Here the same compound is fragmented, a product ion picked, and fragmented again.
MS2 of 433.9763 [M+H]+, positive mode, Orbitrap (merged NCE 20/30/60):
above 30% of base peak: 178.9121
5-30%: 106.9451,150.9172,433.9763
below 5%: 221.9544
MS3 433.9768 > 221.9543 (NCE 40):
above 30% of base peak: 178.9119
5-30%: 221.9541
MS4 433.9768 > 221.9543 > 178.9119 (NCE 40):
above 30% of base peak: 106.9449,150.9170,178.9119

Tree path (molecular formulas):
C16H12Cl2F2N3OS2+ -(C9H6F2N2S)-> C7H6Cl2NOS+ -(C2H5N)-> C5HCl2OS+
- Give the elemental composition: C16H11Cl2F2N3OS2
- Which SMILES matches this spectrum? O=C(c1cc(Cl)sc1Cl)N1CCN(c2nc3c(F)cc(F)cc3s2)CC1
